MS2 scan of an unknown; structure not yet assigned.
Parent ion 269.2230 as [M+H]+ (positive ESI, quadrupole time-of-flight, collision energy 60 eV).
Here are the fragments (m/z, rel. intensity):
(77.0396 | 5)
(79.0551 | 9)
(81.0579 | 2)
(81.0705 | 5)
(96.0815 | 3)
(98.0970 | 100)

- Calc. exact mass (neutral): 268.2151
- What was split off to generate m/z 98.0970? C9H17NO2
- Proposed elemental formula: C15H28N2O2
- How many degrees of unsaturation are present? 3
- Assigned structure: CCNCC1CCN(C(=O)C2CCOC2CC)CC1
- Which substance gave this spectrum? rac-ethyl({1-[(2R,3S)-2-ethyloxolane-3-carbonyl]piperidin-4-yl}methyl)amine
